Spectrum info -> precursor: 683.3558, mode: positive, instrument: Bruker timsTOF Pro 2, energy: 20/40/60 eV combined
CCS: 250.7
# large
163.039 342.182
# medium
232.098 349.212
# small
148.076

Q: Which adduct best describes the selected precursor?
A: [2M+H]+
Q: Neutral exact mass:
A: 341.1739
Q: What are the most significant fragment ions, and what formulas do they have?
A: 342.182 C19H24N3O3+, 232.098 C13H14NO3+, 163.039 C9H7O3+
Q: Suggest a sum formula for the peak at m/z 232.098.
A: C13H14NO3+
Q: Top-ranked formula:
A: C19H23N3O3
Q: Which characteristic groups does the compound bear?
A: amide, benzene ring, pyrrolidine, pyrazole
Q: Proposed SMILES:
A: Cc1nn(C)c(C)c1C1CCCN1C(=O)c1cccc2c1OCCO2
